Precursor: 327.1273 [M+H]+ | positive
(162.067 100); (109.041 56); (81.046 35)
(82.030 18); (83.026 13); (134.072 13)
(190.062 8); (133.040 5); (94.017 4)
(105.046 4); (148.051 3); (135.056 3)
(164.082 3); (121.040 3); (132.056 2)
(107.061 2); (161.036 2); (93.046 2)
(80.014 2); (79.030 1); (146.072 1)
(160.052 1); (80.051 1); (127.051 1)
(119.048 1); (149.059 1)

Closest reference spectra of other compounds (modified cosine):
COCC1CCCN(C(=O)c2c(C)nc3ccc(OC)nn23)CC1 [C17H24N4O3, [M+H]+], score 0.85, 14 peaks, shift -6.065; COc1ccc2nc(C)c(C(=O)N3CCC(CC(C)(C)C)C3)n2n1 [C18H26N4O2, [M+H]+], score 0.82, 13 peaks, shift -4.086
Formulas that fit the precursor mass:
C16H20ClFN2O2 (+0.9 ppm), C9H22N6O3S2 (+1.7 ppm), C14H16F2N4O3 (+3.0 ppm), C14H19FN4O2S (-3.8 ppm), C14H24F2O2S2 (+4.4 ppm); 50 CHNOPSFCl formulas within 10 ppm
Formula:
C14H16F2N4O3
Which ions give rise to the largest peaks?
164.082 C8H10N3O+
RDBE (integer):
8
Proposed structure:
COc1ccc2nc(C)c(C(=O)N3CC(OCC(F)F)C3)n2n1
Instrument:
Bruker timsTOF Pro 2
CE:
60 eV
Collision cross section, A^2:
172.4
